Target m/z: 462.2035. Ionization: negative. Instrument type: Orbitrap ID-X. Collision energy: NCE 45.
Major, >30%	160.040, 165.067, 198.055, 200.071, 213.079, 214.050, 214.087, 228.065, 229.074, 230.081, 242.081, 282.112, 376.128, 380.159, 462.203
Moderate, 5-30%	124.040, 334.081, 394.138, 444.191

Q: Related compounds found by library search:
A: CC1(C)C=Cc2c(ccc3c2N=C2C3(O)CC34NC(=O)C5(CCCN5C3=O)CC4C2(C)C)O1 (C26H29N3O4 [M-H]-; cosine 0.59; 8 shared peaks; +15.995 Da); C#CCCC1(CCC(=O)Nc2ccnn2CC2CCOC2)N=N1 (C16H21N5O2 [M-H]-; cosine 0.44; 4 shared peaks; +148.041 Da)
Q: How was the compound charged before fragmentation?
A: [M-H]-
Q: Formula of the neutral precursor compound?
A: C26H29N3O5
Q: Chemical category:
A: Organoheterocyclic compounds > Benzopyrans > 1-benzopyrans
Q: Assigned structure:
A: C12=[N+]([O-])c3c(ccc4c3C=CC(C)(C)O4)C1(O)CC13NC(=O)C4(CCCN4C1=O)CC3C2(C)C
Q: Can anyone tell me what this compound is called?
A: (-)-Notoamide U
